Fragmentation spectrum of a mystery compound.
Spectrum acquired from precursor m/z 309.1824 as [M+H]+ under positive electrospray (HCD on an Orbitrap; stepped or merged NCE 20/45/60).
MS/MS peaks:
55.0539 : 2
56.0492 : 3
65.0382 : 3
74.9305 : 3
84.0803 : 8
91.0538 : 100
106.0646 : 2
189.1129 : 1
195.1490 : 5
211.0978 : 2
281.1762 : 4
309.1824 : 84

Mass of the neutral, [M+H]+ basis: 309.1824 - 1.0073 = 308.1751 Da
12 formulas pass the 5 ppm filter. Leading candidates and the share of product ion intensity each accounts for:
C17H20N6 +0.6 ppm, 94%
C14H21FN6O -3.1 ppm, 96%
C16H24N2O4 +4.9 ppm, 96%
Tie-break: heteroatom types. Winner C17H20N6 (+0.6 ppm, RDBE 11); runner-up C16H24N2O4 needs more element kinds.
The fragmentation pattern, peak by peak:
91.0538 C7H7+, loss of C10H14N6; benzyl/tropylium
84.0803 C5H10N+, loss of C12H11N5; tetrahydropyridinium (piperidine type)
Assign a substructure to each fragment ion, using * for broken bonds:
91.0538 *Cc1ccccc1
84.0803 *C1CCN(*)CC1
The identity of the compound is CC1CCN(c2ncnc3c2nnn3Cc2ccccc2)CC1, formula C17H20N6.
